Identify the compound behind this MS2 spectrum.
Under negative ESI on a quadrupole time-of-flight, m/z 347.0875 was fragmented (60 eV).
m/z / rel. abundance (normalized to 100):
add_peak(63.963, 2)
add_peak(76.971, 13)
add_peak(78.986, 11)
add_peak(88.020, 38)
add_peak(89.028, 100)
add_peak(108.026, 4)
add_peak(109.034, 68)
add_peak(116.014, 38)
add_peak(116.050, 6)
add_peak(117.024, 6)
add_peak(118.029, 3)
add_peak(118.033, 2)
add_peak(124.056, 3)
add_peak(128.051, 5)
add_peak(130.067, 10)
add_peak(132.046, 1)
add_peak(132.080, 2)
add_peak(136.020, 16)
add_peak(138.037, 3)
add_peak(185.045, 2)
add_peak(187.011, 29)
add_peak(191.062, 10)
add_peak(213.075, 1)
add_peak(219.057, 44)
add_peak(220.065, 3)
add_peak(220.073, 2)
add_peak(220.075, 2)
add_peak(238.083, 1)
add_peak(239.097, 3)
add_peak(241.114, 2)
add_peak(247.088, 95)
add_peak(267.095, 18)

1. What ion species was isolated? [M-H]-
2. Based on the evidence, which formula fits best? C17H17FN2O3S
3. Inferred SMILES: CS(=O)(=O)Nc1cc(C(=O)N2CCCc3ccccc32)ccc1F
